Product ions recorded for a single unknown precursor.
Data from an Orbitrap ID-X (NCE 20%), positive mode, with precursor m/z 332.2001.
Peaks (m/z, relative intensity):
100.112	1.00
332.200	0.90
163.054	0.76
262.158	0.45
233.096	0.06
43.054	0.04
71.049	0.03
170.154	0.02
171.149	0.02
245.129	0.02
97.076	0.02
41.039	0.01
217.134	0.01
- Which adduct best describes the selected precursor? [M+H]+
- Write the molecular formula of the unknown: C15H29N3O3S
- Functional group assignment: amide; sulfonamide; piperidine
- Elucidated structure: CC(C)C(=O)N1CCCN(S(=O)(=O)N2CCCCC2C)CC1
